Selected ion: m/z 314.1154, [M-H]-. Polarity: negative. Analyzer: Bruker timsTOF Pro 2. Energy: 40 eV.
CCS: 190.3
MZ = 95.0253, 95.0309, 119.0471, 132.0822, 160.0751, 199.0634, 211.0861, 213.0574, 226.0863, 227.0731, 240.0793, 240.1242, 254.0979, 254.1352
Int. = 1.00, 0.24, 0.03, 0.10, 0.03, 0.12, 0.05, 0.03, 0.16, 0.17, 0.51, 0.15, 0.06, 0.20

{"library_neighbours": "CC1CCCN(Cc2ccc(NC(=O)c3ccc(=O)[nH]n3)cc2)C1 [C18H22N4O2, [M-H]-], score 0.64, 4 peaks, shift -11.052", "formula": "C16H17N3O4", "smiles": "COc1ccc(C(=O)Nc2ccc(CC(C)C(=O)O)cc2)nn1"}
